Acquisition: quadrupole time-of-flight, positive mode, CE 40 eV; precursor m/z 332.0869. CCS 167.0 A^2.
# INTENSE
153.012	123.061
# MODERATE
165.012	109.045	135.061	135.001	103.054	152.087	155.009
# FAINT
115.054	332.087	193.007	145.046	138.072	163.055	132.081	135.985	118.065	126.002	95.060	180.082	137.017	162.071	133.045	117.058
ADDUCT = [M+H]+
NEUTRAL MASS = 331.0791
PRECURSOR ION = C16H15FN3O2S+
FRAGMENTS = 193.007 C8H5N2O2S+, 165.012 C7H5N2OS+, 152.087 C9H11FN+, 135.001 C6H3N2S+, 123.061 C8H8F+, 109.045 C7H6F+, 103.054 C8H7+
DIAGNOSTIC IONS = 109.045 = fluorobenzyl
FORMULA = C16H14FN3O2S
RDBE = 11
GROUPS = amide, benzene ring, thiophene, pyrimidine, aryl fluoride
SMILES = O=C(Cn1cnc2ccsc2c1=O)NCCc1ccc(F)cc1
